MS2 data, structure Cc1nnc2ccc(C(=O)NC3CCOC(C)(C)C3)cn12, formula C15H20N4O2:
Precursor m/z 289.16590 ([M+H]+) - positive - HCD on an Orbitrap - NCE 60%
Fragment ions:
**over 30%** 108.05564 / 150.06630 / 177.07730 [C8H9N4O+] / 203.09290 [C10H11N4O+] / 215.09305 [C11H11N4O+]
**5 to 30%** 81.04471 / 93.04472 / 134.07138 [C7H8N3+]
